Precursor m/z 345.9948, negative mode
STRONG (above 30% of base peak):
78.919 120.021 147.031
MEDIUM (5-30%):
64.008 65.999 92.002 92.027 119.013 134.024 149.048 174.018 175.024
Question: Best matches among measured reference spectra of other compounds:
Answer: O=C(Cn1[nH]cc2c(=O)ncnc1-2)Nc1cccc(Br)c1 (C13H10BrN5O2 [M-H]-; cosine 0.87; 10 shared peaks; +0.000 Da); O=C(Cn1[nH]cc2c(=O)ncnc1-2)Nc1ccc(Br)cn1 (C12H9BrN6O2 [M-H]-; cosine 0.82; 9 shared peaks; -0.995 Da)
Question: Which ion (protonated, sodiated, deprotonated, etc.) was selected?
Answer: [M-H]-
Question: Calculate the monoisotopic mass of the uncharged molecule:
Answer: 347.0018
Question: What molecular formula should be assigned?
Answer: C13H10BrN5O2
Question: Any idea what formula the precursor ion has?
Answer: C13H9BrN5O2-
Question: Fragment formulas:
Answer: 175.024 C7H3N4O2-, 174.018 C7H2N4O2-, 149.048 C6H5N4O-, 147.031 C6H3N4O-, 120.021 C5H2N3O-, 78.919 Br-
Question: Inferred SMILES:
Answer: O=C(Cn1[nH]cc2c(=O)ncnc1-2)Nc1ccc(Br)cc1
Question: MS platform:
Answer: Bruker timsTOF Pro 2
Question: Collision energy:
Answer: 60 eV
Question: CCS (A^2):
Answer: 171.2
